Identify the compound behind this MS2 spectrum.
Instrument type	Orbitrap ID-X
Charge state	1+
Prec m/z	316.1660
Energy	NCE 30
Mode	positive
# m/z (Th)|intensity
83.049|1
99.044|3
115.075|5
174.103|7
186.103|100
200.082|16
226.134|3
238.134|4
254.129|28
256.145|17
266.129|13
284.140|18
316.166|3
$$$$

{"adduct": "[M+H]+", "neutral_mass": "315.1583", "precursor_ion": "C17H22N3O3+", "fragments": "284.140 C16H18N3O2+; 266.129 C16H16N3O+; 256.145 C15H18N3O+; 254.129 C15H16N3O+; 200.082 C11H10N3O+; 186.103 C11H12N3+; 174.103 C10H12N3+; 115.075 C6H11O2+", "formula": "C17H21N3O3", "rdbe": "9", "smiles": "COC1(C(=O)Nc2cc(C)n(-c3ccccc3)n2)CCOCC1"}
